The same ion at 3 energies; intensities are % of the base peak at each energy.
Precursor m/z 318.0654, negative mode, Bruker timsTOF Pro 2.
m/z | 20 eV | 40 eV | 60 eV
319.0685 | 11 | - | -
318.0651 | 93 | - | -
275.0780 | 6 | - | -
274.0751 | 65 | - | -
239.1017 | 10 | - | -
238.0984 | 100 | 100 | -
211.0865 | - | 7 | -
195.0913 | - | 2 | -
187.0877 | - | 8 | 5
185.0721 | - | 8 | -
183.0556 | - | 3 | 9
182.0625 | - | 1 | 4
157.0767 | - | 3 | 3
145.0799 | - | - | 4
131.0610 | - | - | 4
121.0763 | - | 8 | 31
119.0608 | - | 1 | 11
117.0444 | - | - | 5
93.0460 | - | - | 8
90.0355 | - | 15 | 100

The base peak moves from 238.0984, C14H12N3O-, at the lowest energy to 90.0355, C6H4N-, at the highest.
- Adduct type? [M-H]-
- Which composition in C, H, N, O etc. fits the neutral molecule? C15H14ClN3O3
- Structure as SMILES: O=C(O)c1cc(Cl)cc(NC(=O)c2n[nH]c3c2CCCC3)c1
- Name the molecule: 3-chloro-5-(4,5,6,7-tetrahydro-1H-indazole-3-amido)benzoic acid
